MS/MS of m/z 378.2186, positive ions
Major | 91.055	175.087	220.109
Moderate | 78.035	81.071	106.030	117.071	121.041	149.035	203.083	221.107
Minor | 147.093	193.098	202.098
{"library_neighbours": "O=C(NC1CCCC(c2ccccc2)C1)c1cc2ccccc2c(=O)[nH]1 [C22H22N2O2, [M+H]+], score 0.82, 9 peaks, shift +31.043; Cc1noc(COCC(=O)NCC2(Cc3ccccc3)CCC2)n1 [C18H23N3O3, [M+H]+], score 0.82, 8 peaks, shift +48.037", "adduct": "[M+H]+", "formula": "C23H27N3O2", "precursor_ion": "C23H28N3O2+", "fragments": "221.107 C15H13N2+, 220.109 C11H14N3O2+, 203.083 C11H11N2O2+, 175.087 C10H11N2O+, 121.041 C6H5N2O+, 106.030 C6H4NO+, 91.055 C7H7+, 78.035 C5H4N+", "diagnostic_ions": "91.055 = benzyl/tropylium", "groups": "amide; benzene ring; pyridine; pyrrolidine", "smiles": "c1ccccc1C1CCC(NC(=O)c2cccc(C(=O)N3CCCC3)n2)CC1", "name": "N-(4-phenylcyclohexyl)-6-(pyrrolidine-1-carbonyl)pyridine-2-carboxamide", "instrument": "Bruker timsTOF Pro 2", "collision_energy": "40 eV", "ccs": "207.9"}
